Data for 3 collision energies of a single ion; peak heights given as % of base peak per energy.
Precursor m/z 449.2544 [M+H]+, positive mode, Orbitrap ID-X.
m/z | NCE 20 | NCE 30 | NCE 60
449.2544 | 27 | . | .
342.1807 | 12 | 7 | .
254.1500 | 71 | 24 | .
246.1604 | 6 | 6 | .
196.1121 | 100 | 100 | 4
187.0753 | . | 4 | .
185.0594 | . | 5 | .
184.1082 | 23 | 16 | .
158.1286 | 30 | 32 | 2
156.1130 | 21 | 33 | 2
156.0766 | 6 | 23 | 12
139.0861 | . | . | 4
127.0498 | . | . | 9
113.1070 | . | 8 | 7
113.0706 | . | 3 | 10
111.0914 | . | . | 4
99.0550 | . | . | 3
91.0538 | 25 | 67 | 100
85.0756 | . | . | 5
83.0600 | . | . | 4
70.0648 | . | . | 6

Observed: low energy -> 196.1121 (C14H14N+) base peak; high energy -> 91.0538 (C7H7+) base peak.
fragments: 342.1807 C19H24N3O3+; 254.1500 C12H20N3O3+; 196.1121 C14H14N+; 184.1082 C8H14N3O2+; 158.1286 C7H16N3O+; 156.1130 C7H14N3O+; 156.0766 C6H10N3O2+; 113.0706 C5H9N2O+
formula: C26H32N4O3
smiles: NC(=O)CN1CCCN(C(=O)C2CCC(=O)N(Cc3ccccc3)C2c2ccccc2)CC1
